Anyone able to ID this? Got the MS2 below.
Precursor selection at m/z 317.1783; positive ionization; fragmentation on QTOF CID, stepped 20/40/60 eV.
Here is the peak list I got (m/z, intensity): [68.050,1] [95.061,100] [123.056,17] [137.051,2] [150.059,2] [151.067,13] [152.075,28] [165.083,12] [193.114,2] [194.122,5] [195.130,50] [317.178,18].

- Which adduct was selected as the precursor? [M+H]+
- Elemental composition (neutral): C17H21FN4O
- Predicted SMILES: CCCN1CCN(C(=O)Cc2ccn(C)n2)c2cc(F)ccc21
